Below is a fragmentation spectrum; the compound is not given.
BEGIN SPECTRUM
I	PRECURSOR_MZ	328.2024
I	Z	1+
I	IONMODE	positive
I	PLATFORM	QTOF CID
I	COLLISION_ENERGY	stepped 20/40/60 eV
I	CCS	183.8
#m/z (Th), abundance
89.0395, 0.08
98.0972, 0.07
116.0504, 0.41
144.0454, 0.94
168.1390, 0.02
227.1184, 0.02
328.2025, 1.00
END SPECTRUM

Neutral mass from [M+H]+: 328.2024 - 1.0073 = 327.1951 Da.
Searched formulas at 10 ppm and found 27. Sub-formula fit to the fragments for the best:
C11H27ClFN7O +0.5 ppm, 67%
C19H25N3O2 +1.4 ppm, 100%
C14H26ClN7 +4.0 ppm, 72%
Fragment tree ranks C19H25N3O2 first (+1.4 ppm, RDBE 9).
Fragment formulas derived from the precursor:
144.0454 C9H6NO+, loss of C10H20N2O
116.0504 C8H6N+, loss of C11H20N2O2
98.0972 C6H12N+, loss of C13H14N2O2
Annotated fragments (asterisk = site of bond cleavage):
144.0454 *C(=O)c1cc2ccccn2c1
116.0504 *c1cc2ccccn2c1
98.0972 *CN1CCC(*)CC1
What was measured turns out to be O=C(NC1CCN(CC2CCOC2)CC1)c1cc2ccccn2c1, i.e. C19H25N3O2.
